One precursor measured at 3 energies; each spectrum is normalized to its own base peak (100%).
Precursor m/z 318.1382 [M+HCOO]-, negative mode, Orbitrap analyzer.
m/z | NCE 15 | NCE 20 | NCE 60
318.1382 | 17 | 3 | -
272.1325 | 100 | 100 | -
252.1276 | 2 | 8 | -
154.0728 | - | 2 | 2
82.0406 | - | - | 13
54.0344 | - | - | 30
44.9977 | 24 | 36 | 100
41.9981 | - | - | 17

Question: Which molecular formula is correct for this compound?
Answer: C11H17F2N5O
Question: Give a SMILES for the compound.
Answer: Cn1nncc1CNC(=O)NC1CCC(F)(F)CC1
